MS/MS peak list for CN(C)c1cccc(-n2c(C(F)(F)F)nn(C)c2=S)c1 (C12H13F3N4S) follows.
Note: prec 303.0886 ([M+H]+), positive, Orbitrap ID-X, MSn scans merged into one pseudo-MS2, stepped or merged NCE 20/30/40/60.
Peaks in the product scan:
BIG PEAKS (> 30 %): m/z 120.081 [C8H10N+]; 121.088; 303.089 [C12H14F3N4S+]
MID-SIZE PEAKS (5–30 %): m/z 51.023; 62.018; 77.039 [C6H5+]; 79.054 [C6H7+]; 95.049; 104.049 [C7H6N+]; 105.057
SMALL PEAKS (≤ 5 %): m/z 105.045; 118.065 [C8H8N+]; 288.065 [C11H11F3N4S+]
